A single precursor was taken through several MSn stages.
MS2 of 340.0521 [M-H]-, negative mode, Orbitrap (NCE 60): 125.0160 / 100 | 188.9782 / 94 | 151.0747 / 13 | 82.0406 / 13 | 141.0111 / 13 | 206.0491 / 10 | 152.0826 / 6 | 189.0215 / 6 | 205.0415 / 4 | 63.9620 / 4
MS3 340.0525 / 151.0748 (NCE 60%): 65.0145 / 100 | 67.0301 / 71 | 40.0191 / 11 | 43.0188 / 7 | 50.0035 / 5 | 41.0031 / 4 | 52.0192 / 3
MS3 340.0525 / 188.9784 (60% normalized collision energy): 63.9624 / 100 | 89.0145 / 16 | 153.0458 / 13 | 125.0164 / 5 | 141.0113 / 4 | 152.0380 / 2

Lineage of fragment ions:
C14H15ClN3O3S-, minus C7H6ClO2S gives C7H9N3O-
C14H15ClN3O3S-, minus C7H9N3O gives C7H6ClO2S-
{"formula": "C14H16ClN3O3S", "smiles": "Cc1cc(S(=O)(=O)Nc2ccnn2C2CCOC2)ccc1Cl"}
